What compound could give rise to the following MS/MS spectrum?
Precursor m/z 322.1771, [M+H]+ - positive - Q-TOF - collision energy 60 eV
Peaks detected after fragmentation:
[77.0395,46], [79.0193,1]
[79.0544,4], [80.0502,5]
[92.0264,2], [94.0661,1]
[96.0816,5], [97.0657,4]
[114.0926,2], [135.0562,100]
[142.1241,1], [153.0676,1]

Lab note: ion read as [M+H]+, so M = 322.1771 - 1.0073 = 321.1698 Da.
The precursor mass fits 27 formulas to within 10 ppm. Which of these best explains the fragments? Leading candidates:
C13H24FN3O5 -0.5 ppm, 100%
C16H23N3O4 +3.0 ppm, 100%
C10H24N7O3P +6.2 ppm, 100%
C9H20FN9O3 +7.8 ppm, 100%
C11H21F2N7O2 -8.3 ppm, 100%
Rather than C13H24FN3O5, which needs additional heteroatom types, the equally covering C16H23N3O4 is selected (+3.0 ppm, RDBE 7).
Key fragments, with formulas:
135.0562 C7H7N2O+, loss of C9H17NO3
97.0657 C6H9O+, loss of C10H15N3O3
96.0816 C6H10N+, loss of C10H14N2O4
80.0502 C5H6N+, loss of C11H18N2O4
79.0544 C6H7+, loss of C10H17N3O4
77.0395 C6H5+, loss of C10H19N3O4
Substructure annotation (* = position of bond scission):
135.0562 *C(=O)c1cc(C2CC2)[nH]n1
97.0657 *C(OCC)C(*)(C)C
Structure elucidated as CCOC1CC(NC(=O)c2cc(C3CC3)[nH]n2)(C(=O)O)C1(C)C; its formula is C16H23N3O4.
